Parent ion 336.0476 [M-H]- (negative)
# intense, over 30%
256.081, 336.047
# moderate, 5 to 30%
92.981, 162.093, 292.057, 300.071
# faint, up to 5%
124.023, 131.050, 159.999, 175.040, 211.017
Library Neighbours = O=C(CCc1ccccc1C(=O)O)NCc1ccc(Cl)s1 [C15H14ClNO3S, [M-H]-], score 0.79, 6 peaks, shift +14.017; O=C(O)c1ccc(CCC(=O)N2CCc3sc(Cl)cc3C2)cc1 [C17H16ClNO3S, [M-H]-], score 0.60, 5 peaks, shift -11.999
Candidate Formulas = C14H15N3O3S2 (-1.8 ppm), C16H16ClNO3S (+2.8 ppm), C14H13ClFN5S (-4.6 ppm), C8H11F4N3O7 (+4.6 ppm), C11H8FN7O5 (-6.6 ppm); 95 CHNOPSFCl formulas within 10 ppm
Formula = C16H16ClNO3S
Precursor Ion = C16H15ClNO3S-
Fragments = 300.071 C16H14NO3S-; 292.057 C15H15ClNOS-; 256.081 C15H14NOS-; 162.093 C10H12NO-; 92.981 C5HS-
Groups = carboxylic acid; amide; benzene ring; thiophene; aryl chloride
Smiles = CN(Cc1ccc(Cl)s1)C(=O)CCc1ccc(C(=O)O)cc1
Instrument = Bruker timsTOF Pro 2
Collision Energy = 20/40/60 eV combined
Ccs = 181.5
